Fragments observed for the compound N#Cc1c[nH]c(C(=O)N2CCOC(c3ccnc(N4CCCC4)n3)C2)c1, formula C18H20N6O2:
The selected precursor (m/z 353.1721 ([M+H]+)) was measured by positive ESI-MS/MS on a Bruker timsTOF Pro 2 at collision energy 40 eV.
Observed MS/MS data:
{"ms2": [[119.025, 5, "C6H3N2O+"], [139.087, 5, "C7H11N2O+"], [150.067, 5, "C7H8N3O+"], [150.103, 18, "C8H12N3+"], [162.067, 12, "C8H8N3O+"], [162.103, 12, "C9H12N3+"], [163.110, 7], [164.119, 42, "C9H14N3+"], [178.098, 15, "C9H12N3O+"], [180.114, 39, "C9H14N3O+"], [192.114, 26, "C10H14N3O+"], [235.156, 100, "C12H19N4O+"]]}
